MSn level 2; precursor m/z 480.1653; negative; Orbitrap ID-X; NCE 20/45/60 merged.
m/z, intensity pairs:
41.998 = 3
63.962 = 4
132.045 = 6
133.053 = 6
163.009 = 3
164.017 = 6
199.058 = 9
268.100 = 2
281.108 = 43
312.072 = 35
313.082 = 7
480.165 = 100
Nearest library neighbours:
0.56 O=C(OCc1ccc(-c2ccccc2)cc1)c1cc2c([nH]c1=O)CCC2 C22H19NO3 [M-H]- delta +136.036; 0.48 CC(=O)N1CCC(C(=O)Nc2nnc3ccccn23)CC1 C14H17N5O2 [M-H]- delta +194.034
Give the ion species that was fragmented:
[M-H]-
Which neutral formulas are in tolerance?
C18H32Cl2F3N3O4 (+0.8 ppm), C15H28F4N5O6P (+2.6 ppm), C30H27NO3S (+2.9 ppm), C27H31NO3S2 (-4.1 ppm); 135 CHNOPSFCl formulas within 5 ppm
What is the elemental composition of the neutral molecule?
C27H31NO3S2
MS2 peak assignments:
312.072 C14H18NO3S2-, 281.108 C14H19NO3S-, 199.058 C13H11S-
Any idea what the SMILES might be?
CCCCCCS(=O)(=O)NC(=O)c1ccc(CSCc2ccc(-c3ccccc3)cc2)cc1
